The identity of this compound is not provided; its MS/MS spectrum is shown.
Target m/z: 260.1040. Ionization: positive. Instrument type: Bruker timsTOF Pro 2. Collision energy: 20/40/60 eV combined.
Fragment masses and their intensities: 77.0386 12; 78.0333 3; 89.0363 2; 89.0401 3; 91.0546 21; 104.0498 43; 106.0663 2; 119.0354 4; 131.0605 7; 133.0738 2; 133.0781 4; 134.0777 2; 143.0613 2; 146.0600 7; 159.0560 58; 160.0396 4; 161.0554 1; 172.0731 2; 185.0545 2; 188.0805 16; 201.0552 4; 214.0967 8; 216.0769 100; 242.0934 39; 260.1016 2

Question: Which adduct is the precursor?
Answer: [M+H]+
Question: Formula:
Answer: C13H13N3O3
Question: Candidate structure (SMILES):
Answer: Cc1ccc(-c2noc(C3NC(=O)OC3C)n2)cc1
